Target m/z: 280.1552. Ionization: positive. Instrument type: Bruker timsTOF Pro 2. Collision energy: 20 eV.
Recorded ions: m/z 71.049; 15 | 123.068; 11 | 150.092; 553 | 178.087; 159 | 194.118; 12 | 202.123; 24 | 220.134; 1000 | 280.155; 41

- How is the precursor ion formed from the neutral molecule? [M+H]+
- Assigned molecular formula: C15H21NO4
- Does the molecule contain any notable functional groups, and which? ester, amide, methoxy, benzene ring
- Structure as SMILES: CCCC(=O)Nc1ccc(C)c(OC(C)C(=O)OC)c1
